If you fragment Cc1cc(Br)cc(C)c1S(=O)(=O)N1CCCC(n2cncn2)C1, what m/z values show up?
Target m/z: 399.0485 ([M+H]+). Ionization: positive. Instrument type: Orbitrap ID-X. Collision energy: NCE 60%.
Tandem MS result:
68.049 ... 2 C4H6N+, 78.046 ... 3, 82.065 ... 10 C5H8N+, 83.073 ... 2 C5H9N+, 103.054 ... 6 C8H7+, 104.062 ... 37 C8H8+, 182.980 ... 100 C8H8Br+, 200.991 ... 10, 210.987 ... 10
